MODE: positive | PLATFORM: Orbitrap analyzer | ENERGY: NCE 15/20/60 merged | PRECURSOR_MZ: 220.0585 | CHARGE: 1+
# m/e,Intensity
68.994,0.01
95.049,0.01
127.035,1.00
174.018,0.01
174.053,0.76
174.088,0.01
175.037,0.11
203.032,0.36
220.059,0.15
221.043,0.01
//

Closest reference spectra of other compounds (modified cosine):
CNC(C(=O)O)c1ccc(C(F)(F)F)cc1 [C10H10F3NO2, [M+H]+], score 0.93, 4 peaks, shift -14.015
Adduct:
[M+H]+
Formulas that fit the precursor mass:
C9H8F3NO2 (+2.3 ppm), C12H10FNS (-2.6 ppm), C6H9F4NO3 (-2.9 ppm), C6H10ClN5O2 (-4.9 ppm); 5 CHNOPSFCl formulas within 5 ppm
Candidate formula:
C9H8F3NO2
Which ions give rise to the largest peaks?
203.032 C9H6F3O2+; 175.037 C8H6F3O+; 174.053 C8H7F3N+; 127.035 C7H5F2+
Proposed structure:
c1cc(C(N)C(=O)O)ccc1C(F)(F)F
